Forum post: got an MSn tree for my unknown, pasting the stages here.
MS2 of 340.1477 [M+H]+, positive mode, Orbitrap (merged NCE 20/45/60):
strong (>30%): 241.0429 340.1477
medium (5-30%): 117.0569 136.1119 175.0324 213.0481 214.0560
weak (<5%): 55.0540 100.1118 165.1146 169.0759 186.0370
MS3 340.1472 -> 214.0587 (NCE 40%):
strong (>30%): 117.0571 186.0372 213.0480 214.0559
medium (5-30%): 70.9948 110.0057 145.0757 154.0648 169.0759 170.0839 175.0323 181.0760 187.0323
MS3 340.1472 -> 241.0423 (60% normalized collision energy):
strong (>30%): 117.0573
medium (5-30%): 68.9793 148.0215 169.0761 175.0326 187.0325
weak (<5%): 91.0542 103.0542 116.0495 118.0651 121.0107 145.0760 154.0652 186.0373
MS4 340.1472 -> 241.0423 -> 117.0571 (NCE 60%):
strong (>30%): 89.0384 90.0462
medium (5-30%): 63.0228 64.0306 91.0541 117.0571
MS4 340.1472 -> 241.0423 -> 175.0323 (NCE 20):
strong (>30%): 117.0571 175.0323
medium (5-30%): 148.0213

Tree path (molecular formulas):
C19H22N3OS+ -(C6H13N)-> C13H9N2OS+
Question: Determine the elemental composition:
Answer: C19H21N3OS
Question: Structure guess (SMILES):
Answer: c1(CC(=O)N2CCC(C)CC2)csc2nc(-c3ccccc3)cn12
